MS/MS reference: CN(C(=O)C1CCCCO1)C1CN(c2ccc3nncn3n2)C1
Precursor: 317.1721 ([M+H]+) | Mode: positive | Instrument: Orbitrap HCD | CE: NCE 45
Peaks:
peakList <- data.frame(masses = c(43.0177, 57.0696, 67.0539, 72.0440, 84.0440, 85.0644, 98.0597, 113.0706, 121.0506, 121.0758, 147.0664, 148.0615, 162.0772, 174.0775, 176.0931, 317.1717),
  heights = c(3, 7, 10, 10, 5, 63, 3, 5, 9, 5, 3, 100, 4, 32, 15, 4))
